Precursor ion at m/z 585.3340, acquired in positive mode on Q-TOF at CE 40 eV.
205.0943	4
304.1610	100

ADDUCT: [2M+Na]+
FORMULA: C12H22F3N3O
RDBE: 2
SMILES: CCNC(=O)N1CCC(CN(CC)CC(F)(F)F)C1
NAME: N-ethyl-3-{[ethyl(2,2,2-trifluoroethyl)amino]methyl}pyrrolidine-1-carboxamide
